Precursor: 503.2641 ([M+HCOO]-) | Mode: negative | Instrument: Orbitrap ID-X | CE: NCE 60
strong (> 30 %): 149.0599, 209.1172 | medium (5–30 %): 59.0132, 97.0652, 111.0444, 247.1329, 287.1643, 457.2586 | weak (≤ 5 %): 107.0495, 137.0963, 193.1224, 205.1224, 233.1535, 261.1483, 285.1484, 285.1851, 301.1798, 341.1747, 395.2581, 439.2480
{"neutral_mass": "458.2668", "candidate_formulas": "C20H41ClF2N4OS (+0.3 ppm), C19H42N2O8S (-0.6 ppm), C16H31F5N10 (+1.2 ppm), C27H38O6 (-2.1 ppm), C21H42ClF2N2O2P (+4.0 ppm); 55 CHNOPSFCl formulas within 5 ppm", "formula": "C27H38O6", "fragments": "247.1329 C15H19O3-, 209.1172 C12H17O3-, 149.0599 C9H9O2-", "diagnostic_ions": "59.0132 = acetate or sugar cross-ring ion", "smiles": "C1(C(C)CCC(=O)O)CC(=O)C2(C)C3=C(C(=O)CC12C)C1(C)CCC(=O)C(C)(C)C1CC3O", "name": "lucidenic acid A", "main_genus": "Ganoderma"}
